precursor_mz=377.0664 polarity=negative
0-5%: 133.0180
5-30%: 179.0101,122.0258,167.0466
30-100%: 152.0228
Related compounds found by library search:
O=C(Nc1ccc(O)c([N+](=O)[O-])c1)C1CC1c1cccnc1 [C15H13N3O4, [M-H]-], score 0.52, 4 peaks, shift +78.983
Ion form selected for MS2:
[M-H]-
Theoretical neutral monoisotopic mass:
378.0731
Possible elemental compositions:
C13H18N2O9S (+1.0 ppm), C16H15ClN4O5 (+1.5 ppm), C16H11N8O2P (-1.5 ppm); 171 CHNOPSFCl formulas within 10 ppm
Proposed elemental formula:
C16H15ClN4O5
Functional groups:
amide, methoxy, aniline nitrogen, nitro, benzene ring, aryl chloride
Annotation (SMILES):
COc1cc([N+](=O)[O-])ccc1NC(=O)CNc1ccc(Cl)c(C(N)=O)c1
Give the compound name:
2-chloro-5-({[(2-methoxy-4-nitrophenyl)carbamoyl]methyl}amino)benzamide
MS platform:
Bruker timsTOF Pro 2
Energy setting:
40 eV
CCS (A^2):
190.9
